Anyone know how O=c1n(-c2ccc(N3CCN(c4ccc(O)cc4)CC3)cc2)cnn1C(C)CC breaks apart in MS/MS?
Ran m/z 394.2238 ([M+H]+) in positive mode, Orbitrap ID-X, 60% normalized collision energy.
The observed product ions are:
large (> 30 %): 136.0756 203.0927 119.0728 134.0600. medium (5–30 %): 162.0913 91.0541 118.0650 338.1610 122.0599 108.0443 148.0756 120.0443 259.1554 243.1241 145.0885 229.1085 135.0678 106.0650. small (≤ 5 %): 147.0678 108.0807.
